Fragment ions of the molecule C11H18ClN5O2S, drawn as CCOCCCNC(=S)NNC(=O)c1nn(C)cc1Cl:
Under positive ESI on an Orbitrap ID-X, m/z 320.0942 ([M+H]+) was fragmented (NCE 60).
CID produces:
# INTENSE (>30%)
143.0004 [C5H4ClN2O+], 161.0110
# MODERATE (5-30%)
57.0333 [C3H5O+]
# FAINT (<5%)
58.0650 [C3H8N+], 59.0490 [C3H7O+], 71.9900 [C2H2NS+], 73.0104 [C3H5S+], 85.0645 [C5H9O+], 100.0212 [C4H6NS+], 157.0273 [C5H6ClN4+]
